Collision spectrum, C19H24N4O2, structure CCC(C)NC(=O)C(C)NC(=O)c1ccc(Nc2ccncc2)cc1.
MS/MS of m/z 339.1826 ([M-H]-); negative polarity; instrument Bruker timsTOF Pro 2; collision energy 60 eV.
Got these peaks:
93.0462:18 C5H5N2-|143.1190:11 C7H15N2O-|167.0616:84 C11H7N2-|168.0695:93 C11H8N2-|169.0774:100 C11H9N2-|192.0564:31 C12H6N3-|194.0729:64 C12H8N3-|195.0918:13 C13H11N2-
Ion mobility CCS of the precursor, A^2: 194.4
